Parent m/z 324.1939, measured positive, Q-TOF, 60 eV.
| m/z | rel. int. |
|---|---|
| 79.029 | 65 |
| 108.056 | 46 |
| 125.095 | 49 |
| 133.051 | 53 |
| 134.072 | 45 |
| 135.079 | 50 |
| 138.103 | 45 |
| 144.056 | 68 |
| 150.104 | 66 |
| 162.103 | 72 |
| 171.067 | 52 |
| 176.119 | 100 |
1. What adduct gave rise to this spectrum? [M+H]+
2. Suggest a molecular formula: C17H21N7
3. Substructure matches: aniline nitrogen; nitrile; pyrrolidine
4. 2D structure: n1c(C(C)C)n[nH]c1C1CN(c2nccnc2C#N)CC1C1CC1
5. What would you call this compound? 3-[(3R,4R)-3-cyclopropyl-4-[3-(propan-2-yl)-1H-1,2,4-triazol-5-yl]pyrrolidin-1-yl]pyrazine-2-carbonitrile
